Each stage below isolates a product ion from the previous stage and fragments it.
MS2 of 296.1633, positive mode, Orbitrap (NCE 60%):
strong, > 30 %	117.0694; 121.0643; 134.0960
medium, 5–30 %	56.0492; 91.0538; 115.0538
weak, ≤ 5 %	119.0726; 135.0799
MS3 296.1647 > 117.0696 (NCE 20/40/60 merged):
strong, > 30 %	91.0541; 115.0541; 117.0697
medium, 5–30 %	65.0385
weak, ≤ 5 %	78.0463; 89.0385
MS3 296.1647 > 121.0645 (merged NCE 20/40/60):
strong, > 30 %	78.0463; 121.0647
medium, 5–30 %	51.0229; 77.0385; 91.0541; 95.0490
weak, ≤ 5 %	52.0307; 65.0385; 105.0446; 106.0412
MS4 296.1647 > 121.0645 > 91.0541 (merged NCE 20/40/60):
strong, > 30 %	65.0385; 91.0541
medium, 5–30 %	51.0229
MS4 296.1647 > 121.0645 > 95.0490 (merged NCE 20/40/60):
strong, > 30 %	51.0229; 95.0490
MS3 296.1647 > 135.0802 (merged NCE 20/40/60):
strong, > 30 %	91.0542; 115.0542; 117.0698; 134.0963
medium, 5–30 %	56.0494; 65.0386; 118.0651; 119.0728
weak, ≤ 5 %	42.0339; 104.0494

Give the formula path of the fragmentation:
C19H22NO2+ -(C10H13NO2)-> C9H9+
C19H22NO2+ -(C11H13NO)-> C8H9O+ -(CH2O)-> C7H7+
C19H22NO2+ -(C11H13NO)-> C8H9O+ -(C2H2)-> C6H7O+
C19H22NO2+ -(C10H11NO)-> C9H11O+
- Which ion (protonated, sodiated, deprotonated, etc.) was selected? [M+H-H2O]+
- Empirical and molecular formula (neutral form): C19H23NO3
- Putative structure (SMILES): COc1ccc(CCC(=O)NCC(C)(O)c2ccccc2)cc1
